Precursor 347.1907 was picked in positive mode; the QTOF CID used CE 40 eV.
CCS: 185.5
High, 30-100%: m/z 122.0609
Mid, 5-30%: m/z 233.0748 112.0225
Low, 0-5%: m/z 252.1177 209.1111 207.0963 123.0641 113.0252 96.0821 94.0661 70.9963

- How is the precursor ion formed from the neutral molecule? [M+H]+
- What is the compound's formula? C18H26N4OS
- Which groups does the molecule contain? amide; tertiary amine; piperidine; thiazole
- SMILES: Cc1nc(CN2CCC(CNC(=O)c3ccc(C)n3C)CC2)cs1
